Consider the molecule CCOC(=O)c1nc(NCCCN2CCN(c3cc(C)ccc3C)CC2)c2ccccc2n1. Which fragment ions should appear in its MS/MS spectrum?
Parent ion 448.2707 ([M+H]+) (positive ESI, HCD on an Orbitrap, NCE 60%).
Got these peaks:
| m/z | rel. int. |
|---|---|
| 70.0648 | 11 |
| 158.0709 | 19 |
| 160.1118 | 9 |
| 174.1026 | 19 |
| 186.1024 | 100 |
| 202.0973 | 10 |
| 203.1542 | 12 |
| 258.1237 | 9 |
